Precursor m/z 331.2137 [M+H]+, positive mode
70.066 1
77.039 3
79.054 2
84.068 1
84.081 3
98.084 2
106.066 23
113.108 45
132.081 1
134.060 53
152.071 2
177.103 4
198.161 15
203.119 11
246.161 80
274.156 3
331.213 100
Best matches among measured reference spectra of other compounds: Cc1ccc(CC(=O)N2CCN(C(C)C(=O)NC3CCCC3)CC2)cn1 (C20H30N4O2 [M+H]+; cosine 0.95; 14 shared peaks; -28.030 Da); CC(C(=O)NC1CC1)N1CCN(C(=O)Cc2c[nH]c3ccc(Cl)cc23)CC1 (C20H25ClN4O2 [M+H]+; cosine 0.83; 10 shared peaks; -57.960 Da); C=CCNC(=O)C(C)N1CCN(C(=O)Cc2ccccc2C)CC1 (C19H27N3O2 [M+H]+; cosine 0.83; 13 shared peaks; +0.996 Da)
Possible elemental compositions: C15H27FN4O3 (-0.9 ppm), C18H26N4O2 (+2.6 ppm), C13H27ClN8 (+5.2 ppm); 20 CHNOPSFCl formulas within 10 ppm
Empirical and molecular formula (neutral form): C18H26N4O2
Which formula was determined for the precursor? C18H27N4O2+
Assign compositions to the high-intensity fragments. 246.161 C14H20N3O+; 198.161 C10H20N3O+; 134.060 C8H8NO+; 113.108 C6H13N2+; 106.066 C7H8N+
Groups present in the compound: amide, tertiary amine, pyridine, piperazine
Annotation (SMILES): Cc1ccc(CC(=O)N2CCN(C(C)C(=O)NC3CC3)CC2)cn1
Record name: N-cyclopropyl-2-{4-[2-(6-methylpyridin-3-yl)acetyl]piperazin-1-yl}propanamide
MS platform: Bruker timsTOF Pro 2
Collision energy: stepped 20/40/60 eV
CCS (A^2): 177.8
